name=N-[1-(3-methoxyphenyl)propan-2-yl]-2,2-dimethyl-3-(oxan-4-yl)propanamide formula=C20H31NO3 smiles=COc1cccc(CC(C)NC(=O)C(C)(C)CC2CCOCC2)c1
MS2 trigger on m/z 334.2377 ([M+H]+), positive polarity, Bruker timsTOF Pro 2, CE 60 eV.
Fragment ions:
+++ (30-100%)	121.065 [C8H9O+] 91.055 [C7H7+]
++ (5-30%)	81.070 [C6H9+] 79.054 [C6H7+] 77.039 [C6H5+] 69.070 [C5H9+] 97.101 [C7H13+] 95.086 [C7H11+] 67.054 [C5H7+]
+ (0-5%)	93.070 [C7H9+] 106.041 [C7H6O+] 134.073 [C9H10O+]
Ion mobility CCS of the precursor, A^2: 177.8
